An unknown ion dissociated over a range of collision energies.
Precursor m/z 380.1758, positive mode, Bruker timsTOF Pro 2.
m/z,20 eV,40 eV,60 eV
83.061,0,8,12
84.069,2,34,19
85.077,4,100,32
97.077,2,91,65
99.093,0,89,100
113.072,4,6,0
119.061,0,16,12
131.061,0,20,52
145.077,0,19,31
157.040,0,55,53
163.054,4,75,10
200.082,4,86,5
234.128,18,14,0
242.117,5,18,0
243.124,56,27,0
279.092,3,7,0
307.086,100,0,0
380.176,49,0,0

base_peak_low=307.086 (C13H15N4O3S+); base_peak_high=99.093 (C5H11N2+)
What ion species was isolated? [M+H]+
Which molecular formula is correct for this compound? C17H25N5O3S
Enter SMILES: CCN(CC)S(=O)(=O)N1CCN(CC(=O)Nc2ccc(C#N)cc2)CC1
